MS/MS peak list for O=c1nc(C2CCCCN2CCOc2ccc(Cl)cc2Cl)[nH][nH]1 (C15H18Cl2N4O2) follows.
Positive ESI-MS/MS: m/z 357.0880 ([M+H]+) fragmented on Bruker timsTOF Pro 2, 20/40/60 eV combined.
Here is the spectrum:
{357.0882, 100%} [C15H19Cl2N4O2+]
{272.0608, 88%} [C13H16Cl2NO+]
{83.0737, 14%} [C5H9N+]
{111.1049, 12%} [C7H13N+]
{152.0826, 5%} [C7H10N3O+]
{96.0814, 5%} [C6H10N+]
{151.0746, 4%}
{110.0975, 2%} [C7H12N+]
{82.0658, 2%} [C5H8N+]
CCS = 178.4
